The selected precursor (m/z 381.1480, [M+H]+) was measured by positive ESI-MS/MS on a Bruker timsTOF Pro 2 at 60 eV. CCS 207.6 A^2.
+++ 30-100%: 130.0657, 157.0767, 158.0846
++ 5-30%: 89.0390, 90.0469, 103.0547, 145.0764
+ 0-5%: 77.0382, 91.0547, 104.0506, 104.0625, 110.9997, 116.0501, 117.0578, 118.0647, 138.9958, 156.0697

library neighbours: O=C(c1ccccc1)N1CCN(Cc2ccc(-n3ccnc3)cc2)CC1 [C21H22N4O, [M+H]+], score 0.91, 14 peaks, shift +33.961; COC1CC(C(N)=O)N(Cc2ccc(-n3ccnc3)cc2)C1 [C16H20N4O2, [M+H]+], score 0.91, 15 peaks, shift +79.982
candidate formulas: C21H21ClN4O (+0.9 ppm), C11H21FN8O4S (+4.4 ppm), C9H23F3N8OS2 (+5.0 ppm), C14H15F3N10 (-6.8 ppm); 122 CHNOPSFCl formulas within 10 ppm
formula: C21H21ClN4O
precursor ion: C21H22ClN4O+
diagnostic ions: 91.0547 = benzyl/tropylium, 77.0382 = phenyl
rdbe: 13
groups: amide; tertiary amine; benzene ring; piperazine; imidazole; aryl chloride
smiles: O=C(c1ccc(Cl)cc1)N1CCN(Cc2ccc(-n3ccnc3)cc2)CC1
